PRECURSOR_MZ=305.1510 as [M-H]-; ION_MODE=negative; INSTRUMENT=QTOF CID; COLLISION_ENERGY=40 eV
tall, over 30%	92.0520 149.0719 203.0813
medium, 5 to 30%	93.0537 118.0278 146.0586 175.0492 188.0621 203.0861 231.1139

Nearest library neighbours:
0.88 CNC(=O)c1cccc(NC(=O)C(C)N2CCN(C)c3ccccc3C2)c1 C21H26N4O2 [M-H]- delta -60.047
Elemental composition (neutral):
C16H22N2O4
Which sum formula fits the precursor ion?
C16H21N2O4-
rdbe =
7
Can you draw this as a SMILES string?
CNC(=O)c1ccc(NC(=O)C(C)OCC2CCCO2)cc1
